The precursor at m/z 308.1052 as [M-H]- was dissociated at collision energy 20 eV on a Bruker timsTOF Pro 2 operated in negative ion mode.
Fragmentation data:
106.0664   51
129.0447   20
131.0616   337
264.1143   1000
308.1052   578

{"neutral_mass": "309.1113", "precursor_ion": "C17H14N3O3-", "fragments": "264.1143 C16H14N3O-; 131.0616 C8H7N2-; 106.0664 C7H8N-", "formula": "C17H15N3O3", "name": "2-methyl-4-(2-{1H-pyrrolo[2,3-b]pyridin-3-yl}acetamido)benzoic acid", "smiles": "Cc1cc(NC(=O)Cc2c[nH]c3ncccc23)ccc1C(=O)O"}
